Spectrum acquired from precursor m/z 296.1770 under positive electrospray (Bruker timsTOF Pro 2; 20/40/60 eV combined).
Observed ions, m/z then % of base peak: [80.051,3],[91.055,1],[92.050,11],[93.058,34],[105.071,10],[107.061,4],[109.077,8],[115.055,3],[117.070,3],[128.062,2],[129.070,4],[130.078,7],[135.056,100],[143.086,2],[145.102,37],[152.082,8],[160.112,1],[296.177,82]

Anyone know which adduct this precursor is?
[M+H]+
How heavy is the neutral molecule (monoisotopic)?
295.1685
Composition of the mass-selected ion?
C18H22N3O+
Which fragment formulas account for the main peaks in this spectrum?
145.102 C11H13+, 135.056 C7H7N2O+, 93.058 C6H7N+
Deduce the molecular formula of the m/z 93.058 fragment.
C6H7N+
Which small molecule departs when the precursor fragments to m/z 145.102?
C7H9N3O
What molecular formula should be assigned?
C18H21N3O
What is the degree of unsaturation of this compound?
10
Functional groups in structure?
urea, benzene ring, pyridine
Deduced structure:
Cc1ccc2c(c1)C(NC(=O)NCc1cccnc1)C(C)C2
